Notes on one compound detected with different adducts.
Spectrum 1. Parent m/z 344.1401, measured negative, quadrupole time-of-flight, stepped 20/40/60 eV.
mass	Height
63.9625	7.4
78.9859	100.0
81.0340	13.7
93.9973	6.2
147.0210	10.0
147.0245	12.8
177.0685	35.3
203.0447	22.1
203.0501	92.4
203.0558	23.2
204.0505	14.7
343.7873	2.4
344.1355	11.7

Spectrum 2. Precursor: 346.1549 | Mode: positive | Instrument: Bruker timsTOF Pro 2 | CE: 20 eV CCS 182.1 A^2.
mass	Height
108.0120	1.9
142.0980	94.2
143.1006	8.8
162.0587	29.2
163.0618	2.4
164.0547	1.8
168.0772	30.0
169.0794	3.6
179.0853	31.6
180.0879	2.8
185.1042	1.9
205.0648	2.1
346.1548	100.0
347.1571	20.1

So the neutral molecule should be 345.1474 from 344.1401 as [M-H]-; 345.1476 from 346.1549 as [M+H]+.
FORMULA	C13H23N5O4S
FRAGMENTS	from the [M+H]+ precursor, 179.0853 C6H15N2O2S+, 168.0772 C7H10N3O2+, 162.0587 C6H12NO2S+, 142.0980 C6H12N3O+
SMILES	COCCn1cc(NC(=O)NC2CCN(S(C)(=O)=O)CC2)cn1
